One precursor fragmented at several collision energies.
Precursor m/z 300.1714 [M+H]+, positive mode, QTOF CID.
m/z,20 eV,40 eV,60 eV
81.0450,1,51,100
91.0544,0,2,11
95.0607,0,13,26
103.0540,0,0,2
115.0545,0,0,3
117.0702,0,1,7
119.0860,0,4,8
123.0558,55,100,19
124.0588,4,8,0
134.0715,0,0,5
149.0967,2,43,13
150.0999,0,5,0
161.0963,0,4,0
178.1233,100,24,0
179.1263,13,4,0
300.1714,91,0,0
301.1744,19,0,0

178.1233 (C11H16NO+) rules the low-energy spectrum, and 81.0450 (C4H5N2+) rules the high-energy one.
FORMULA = C17H21N3O2
SMILES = c1c[nH]c(CCC(=O)N2CCc3ccc(OC)cc3CC2)n1
